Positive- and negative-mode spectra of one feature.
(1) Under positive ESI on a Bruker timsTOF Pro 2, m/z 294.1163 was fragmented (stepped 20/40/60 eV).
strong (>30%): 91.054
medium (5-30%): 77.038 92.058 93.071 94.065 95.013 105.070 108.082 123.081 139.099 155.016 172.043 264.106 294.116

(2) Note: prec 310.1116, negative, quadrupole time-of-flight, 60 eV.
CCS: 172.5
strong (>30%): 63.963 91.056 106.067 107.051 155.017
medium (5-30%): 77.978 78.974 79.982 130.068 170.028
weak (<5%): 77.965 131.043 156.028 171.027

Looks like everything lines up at 311.1196 from 294.1163 as [M+H-H2O]+; 311.1189 from 310.1116 as [M-H]- neutral.
Q: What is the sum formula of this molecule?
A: C15H21NO4S
Q: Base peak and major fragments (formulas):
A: from the [M+H-H2O]+ precursor, 155.016 C7H7O2S+, 139.099 C8H13NO+, 123.081 C8H11O+, 105.070 C8H9+, 91.054 C7H7+
Q: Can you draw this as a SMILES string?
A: Cc1cccc(S(=O)(=O)NC2CC(O)C23CCOCC3)c1
Q: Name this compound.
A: N-[(1R,3R)-3-hydroxy-7-oxaspiro[3.5]nonan-1-yl]-3-methylbenzene-1-sulfonamide
